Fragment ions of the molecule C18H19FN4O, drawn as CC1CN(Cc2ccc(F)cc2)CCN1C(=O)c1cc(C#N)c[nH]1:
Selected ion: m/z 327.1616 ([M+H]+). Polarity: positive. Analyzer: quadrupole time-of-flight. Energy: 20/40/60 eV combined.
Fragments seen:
327.163, 10 (C18H20FN4O+) / 209.146, 35 (C12H18FN2+) / 109.045, 100 (C7H6F+)
83.030, 7
